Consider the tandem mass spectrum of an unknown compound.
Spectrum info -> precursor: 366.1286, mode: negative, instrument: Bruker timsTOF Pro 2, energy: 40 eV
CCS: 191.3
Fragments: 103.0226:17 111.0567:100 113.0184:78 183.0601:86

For [M-H]- the neutral molecule weighs 366.1286 + 1.0073 = 367.1359.
Formula: C20H21N3O2S, +1.2 ppm, RDBE 12 (one of 86 candidates at 10 ppm).
Consistent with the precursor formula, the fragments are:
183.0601 C8H11N2OS-, loss of C12H9NO
113.0184 C4H5N2S-, loss of C16H15NO2
Substructures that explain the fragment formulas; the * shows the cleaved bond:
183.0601 *Cc1csc(NC(=O)C(C)C)n1
113.0184 *Cc1csc(N*)n1
All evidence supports C20H21N3O2S with the connectivity Cc1ccc2ccccc2c1NC(=O)Cc1csc(NC(=O)C(C)C)n1.
